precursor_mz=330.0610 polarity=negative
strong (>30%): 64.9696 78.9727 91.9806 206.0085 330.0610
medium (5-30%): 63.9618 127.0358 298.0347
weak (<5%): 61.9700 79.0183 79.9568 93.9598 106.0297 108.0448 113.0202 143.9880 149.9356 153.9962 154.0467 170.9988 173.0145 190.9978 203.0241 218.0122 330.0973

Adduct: [M-H]-
Formula: C14H15F2NO4S
Fragments: 91.9806 CH2NO2S-, 78.9727 HNO2S-, 64.9696 HO2S-
Smiles: Fc1cc(F)cc(CS(=O)(=O)NCC(OC)c2ccco2)c1
Instrument: Orbitrap ID-X
Collision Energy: stepped or merged NCE 20/30/60
